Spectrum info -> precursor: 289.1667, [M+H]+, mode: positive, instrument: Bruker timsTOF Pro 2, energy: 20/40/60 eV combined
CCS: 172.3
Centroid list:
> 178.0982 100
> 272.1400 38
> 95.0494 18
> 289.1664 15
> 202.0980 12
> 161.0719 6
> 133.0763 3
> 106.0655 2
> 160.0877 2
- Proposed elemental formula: C15H20N4O2
- What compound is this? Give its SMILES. CC(C)C#CC(=O)N1CCCCC1c1[nH]ncc1C(N)=O
